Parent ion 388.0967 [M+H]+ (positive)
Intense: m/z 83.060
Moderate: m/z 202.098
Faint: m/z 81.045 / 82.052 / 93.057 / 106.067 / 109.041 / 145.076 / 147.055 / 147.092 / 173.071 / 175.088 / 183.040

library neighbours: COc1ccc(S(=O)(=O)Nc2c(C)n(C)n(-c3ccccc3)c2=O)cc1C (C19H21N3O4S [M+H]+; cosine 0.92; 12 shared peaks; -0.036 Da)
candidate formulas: C13H20F2NO8P (-0.1 ppm), C17H15FN5O3P (-0.6 ppm), C18H17N3O5S (+1.4 ppm), C21H22ClNS2 (+3.1 ppm), C17H9F4N7 (+10.0 ppm); 161 CHNOPSFCl formulas within 10 ppm
formula: C18H17N3O5S
fragments: 202.098 C11H12N3O+, 109.041 C5H5N2O+, 83.060 C4H7N2+
groups: carboxylic acid, sulfonamide, benzene ring, pyrazole
smiles: c1(C(=O)O)ccc(S(=O)(=O)Nc2c(C)n(C)n(-c3ccccc3)c2=O)cc1
instrument: Bruker timsTOF Pro 2
collision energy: 60 eV
ccs: 188.1
